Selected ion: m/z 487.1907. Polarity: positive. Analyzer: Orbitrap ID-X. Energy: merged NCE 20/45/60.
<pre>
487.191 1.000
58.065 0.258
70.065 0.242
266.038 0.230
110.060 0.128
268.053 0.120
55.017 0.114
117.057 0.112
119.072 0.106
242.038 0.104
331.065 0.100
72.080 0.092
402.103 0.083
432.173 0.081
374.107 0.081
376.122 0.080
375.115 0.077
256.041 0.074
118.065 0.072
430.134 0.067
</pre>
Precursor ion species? [M+H]+. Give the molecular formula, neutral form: C26H26N6O2S. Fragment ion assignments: 266.038 C14H8N3OS+, 70.065 C4H8N+, 58.065 C3H8N+. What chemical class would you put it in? Piperazines. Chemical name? Olmutinib. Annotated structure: C=CC(=O)Nc1cccc(Oc2nc(Nc3ccc(N4CCN(C)CC4)cc3)nc3ccsc23)c1.
